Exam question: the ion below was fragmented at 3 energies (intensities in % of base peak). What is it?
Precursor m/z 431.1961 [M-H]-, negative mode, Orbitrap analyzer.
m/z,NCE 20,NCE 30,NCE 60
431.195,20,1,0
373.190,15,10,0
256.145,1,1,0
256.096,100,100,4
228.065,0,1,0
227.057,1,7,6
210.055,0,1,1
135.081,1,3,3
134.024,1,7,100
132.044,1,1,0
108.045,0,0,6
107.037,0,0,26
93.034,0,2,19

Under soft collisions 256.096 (C15H14NO3-) leads; under hard collisions 134.024 (C7H4NO2-) leads.
FRAGMENTS	373.190 C24H25N2O2-; 256.096 C15H14NO3-; 134.024 C7H4NO2-; 107.037 C6H5NO-; 93.034 C6H5O-
FORMULA	C26H28N2O4
SMILES	CCOc1ccccc1NC(=O)c1ccc(OCC(=O)Nc2ccccc2C(C)C)cc1
